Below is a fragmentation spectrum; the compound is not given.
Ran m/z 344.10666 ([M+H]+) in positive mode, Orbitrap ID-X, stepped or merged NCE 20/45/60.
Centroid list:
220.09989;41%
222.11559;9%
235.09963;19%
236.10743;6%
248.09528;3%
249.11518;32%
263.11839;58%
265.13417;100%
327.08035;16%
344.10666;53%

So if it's [M+H]+, the molecule itself is 344.10666 - 1.0073 = 343.0994 Da.
Of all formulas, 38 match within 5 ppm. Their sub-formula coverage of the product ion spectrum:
C9H19ClFN7O2S +0.1 ppm, 83%
C17H17N3O3S +0.9 ppm, 100%
C9H18F5N3O3S +1.4 ppm, 97%
C12H12F3N7O2 -3.1 ppm, 38%
C13H16F2N5O2P -4.6 ppm, 94%
m/z 222.11559: C15H14N2+ (C17H17N3O3S); unassigned (C9H18F5N3O3S).
Consensus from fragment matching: C17H17N3O3S (+0.9 ppm error, RDBE 11).
How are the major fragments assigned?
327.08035 C17H15N2O3S+, loss of ammonia (H3N)
265.13417 C17H17N2O+, loss of HNO2S
263.11839 C17H15N2O+, loss of H3NO2S
249.11518 C17H15NO+, loss of H3N2O2S
236.10743 C16H14NO+, loss of CH4N2O2S
235.09963 C16H13NO+, loss of CH5N2O2S
222.11559 C15H14N2+, loss of C2H4NO3S
Taken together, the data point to Enpp-1-IN-1 (C17H17N3O3S; S(N)(=O)(=O)NCc1ccc(-c2ccnc3cc(OC)ccc23)cc1).
